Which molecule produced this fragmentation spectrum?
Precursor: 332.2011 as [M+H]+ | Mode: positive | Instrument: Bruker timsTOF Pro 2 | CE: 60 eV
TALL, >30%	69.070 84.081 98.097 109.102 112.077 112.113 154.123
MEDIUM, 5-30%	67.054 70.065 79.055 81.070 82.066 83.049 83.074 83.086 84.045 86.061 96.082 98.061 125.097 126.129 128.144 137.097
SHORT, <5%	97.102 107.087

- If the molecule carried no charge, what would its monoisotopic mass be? 331.1930
- Best-matching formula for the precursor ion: C15H30N3O3S+
- Product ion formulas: 112.113 C7H14N+, 98.097 C6H12N+, 69.070 C5H9+
- Ion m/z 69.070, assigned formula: C5H9+
- what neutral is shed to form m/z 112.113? C8H16N2O3S
- Chemical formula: C15H29N3O3S
- Number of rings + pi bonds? 3
- Annotated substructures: sulfonamide, urea
- Propose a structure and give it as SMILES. CCS(=O)(=O)N1CC(CNC(=O)N2CCCC(C)(C)CC2)C1
- So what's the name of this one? N-{[1-(ethanesulfonyl)azetidin-3-yl]methyl}-4,4-dimethylazepane-1-carboxamide
